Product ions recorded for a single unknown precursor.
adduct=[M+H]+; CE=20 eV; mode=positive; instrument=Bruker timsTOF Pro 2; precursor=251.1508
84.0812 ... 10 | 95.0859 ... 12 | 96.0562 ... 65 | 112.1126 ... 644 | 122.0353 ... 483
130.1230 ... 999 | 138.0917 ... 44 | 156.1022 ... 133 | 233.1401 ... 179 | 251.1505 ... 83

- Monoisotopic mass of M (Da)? 250.1430
- Molecular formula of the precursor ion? C12H19N4O2+
- Which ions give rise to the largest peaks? 233.1401 C12H17N4O+, 156.1022 C8H14NO2+, 138.0917 C8H12NO+, 130.1230 C7H16NO+, 122.0353 C5H4N3O+, 112.1126 C7H14N+, 96.0562 C4H6N3+
- Which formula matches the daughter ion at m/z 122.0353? C5H4N3O+
- Neutral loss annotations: H2O (water) to 233.1401
- Molecular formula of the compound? C12H18N4O2
- Calc. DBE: 6
- Which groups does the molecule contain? alcohol, urea, pyrrolidine
- Please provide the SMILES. c1ccnnc1NC(=O)N1CCCC1C(C)(C)O
- Identified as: 2-(2-hydroxypropan-2-yl)-N-(pyridazin-3-yl)pyrrolidine-1-carboxamide
